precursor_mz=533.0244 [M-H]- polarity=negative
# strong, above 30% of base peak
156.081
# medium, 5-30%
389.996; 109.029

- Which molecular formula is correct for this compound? C25H18Cl3FN2O4
- Identify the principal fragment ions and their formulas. 156.081 C11H10N-
- Tentative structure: Cc1cn(C(=O)c2c(-c3c(Cl)cc(Cl)cc3Cl)noc2C(C)(C)F)c2cccc(C=CC(=O)O)c12
- Annotated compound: Safusidenib
- Which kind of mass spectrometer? Orbitrap ID-X
- Collision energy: NCE 60%
